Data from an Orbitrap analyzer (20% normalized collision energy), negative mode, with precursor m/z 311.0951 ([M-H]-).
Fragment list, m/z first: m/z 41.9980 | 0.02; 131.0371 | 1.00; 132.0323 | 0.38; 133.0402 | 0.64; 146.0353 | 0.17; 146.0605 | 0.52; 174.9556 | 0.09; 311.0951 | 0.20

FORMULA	C16H13FN4O2
SMILES	CC(C(=O)Nc1ccc(F)cc1)n1nnc2ccccc2c1=O
